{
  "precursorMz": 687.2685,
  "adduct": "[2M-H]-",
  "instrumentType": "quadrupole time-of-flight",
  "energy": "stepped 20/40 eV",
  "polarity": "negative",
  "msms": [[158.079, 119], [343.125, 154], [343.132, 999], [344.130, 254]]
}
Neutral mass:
344.1386
Provide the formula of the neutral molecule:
C19H16N6O
Formula, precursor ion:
C38H31N12O2-
Assign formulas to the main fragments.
343.132 C19H15N6O-
